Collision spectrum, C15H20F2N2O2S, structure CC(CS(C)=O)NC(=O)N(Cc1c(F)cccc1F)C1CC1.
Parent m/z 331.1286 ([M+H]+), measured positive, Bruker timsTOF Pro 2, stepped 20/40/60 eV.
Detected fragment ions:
strong (>30%): 267.1313 [C14H17F2N2O+] 184.0943 [C10H12F2N+] 127.0364 [C7H5F2+]
medium (5-30%): 148.0436 [C5H10NO2S+]
weak (<5%): 331.1296 [C15H21F2N2O2S+] 105.0379 [C4H9OS+] 101.0206
Ion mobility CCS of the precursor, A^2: 168.7
